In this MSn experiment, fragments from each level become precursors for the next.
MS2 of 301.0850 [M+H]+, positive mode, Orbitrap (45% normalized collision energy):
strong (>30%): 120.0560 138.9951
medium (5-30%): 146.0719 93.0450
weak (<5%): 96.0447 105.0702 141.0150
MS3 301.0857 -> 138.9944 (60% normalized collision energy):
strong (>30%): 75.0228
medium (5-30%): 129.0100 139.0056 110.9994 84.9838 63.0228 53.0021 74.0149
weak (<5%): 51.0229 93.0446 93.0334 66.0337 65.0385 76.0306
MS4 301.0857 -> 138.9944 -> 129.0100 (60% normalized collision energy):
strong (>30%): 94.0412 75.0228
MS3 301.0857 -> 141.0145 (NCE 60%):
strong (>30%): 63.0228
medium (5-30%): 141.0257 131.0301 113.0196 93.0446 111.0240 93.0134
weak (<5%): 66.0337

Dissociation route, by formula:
C15H14ClN4O+ -(C8H10N4)-> C7H4ClO+
FORMULA	C15H13ClN4O
SMILES	CC(NC(=O)c1ccc(Cl)cc1)c1nnc2ccccn12
